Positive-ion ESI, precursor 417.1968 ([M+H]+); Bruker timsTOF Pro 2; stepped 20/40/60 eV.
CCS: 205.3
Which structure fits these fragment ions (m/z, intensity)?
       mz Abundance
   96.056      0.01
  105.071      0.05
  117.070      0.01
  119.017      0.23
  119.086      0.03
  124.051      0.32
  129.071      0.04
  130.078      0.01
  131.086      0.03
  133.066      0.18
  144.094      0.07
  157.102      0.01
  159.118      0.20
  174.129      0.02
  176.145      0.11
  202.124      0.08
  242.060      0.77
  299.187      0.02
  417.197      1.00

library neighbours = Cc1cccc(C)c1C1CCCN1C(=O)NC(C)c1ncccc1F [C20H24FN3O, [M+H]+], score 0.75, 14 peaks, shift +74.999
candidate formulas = C16H32O12 (+0.4 ppm), C19H30F5O2P (-2.0 ppm), C13H30ClFN8O2S (+2.5 ppm), C21H28N4O3S (+3.2 ppm), C16H33ClN2O8 (-7.3 ppm); 127 CHNOPSFCl formulas within 10 ppm
formula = C21H28N4O3S
smiles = Cc1cc(C)cc(C2CCN(C(=O)Nc3cc(C)nn3C3CCS(=O)(=O)C3)C2)c1
